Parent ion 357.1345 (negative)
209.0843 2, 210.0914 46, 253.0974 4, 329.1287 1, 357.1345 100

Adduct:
[M-H]-
Which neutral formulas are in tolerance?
C12H24ClFN4O5 (-0.4 ppm), C21H18N4O2 (-3.3 ppm), C21H23FO2S (+4.2 ppm), C13H19FN6O5 (+4.7 ppm); 41 CHNOPSFCl formulas within 5 ppm
Elemental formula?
C21H18N4O2
DBE:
15
Identify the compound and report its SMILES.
Cc1cccc(C(=O)Nc2ccc(C(=O)NN=Cc3cccnc3)cc2)c1
Instrument:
Orbitrap ID-X
CE:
NCE 20
